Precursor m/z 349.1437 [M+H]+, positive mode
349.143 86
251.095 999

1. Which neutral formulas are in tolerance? C11H25FN2O7S (-0.7 ppm), C17H21ClN4O2 (+3.2 ppm), C13H23F3O7 (-9.1 ppm); 82 CHNOPSFCl formulas within 10 ppm
2. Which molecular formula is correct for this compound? C17H21ClN4O2
3. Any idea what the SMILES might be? CCc1nnc(CN2CC(CC(=O)N(C)C)c3cc(Cl)ccc32)o1
4. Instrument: Bruker timsTOF Pro 2
5. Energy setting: 20 eV
6. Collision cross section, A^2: 178.4
